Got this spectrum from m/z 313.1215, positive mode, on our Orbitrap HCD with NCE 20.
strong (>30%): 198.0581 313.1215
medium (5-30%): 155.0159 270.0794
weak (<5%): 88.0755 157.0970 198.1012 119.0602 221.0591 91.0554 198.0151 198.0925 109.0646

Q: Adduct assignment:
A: [M+H]+
Q: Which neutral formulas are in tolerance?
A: C14H20N2O4S (-0.5 ppm), C12H22FO6P (+1.3 ppm), C7H15ClF2N10 (+1.4 ppm), C11H18F2N2O6 (+3.0 ppm); 24 CHNOPSFCl formulas within 5 ppm
Q: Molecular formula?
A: C14H20N2O4S
Q: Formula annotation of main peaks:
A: 270.0794 C12H16NO4S+, 198.0581 C9H12NO2S+, 155.0159 C7H7O2S+
Q: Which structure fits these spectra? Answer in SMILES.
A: Cc1ccc(S(=O)(=O)N(C)CC(=O)N2CCOCC2)cc1
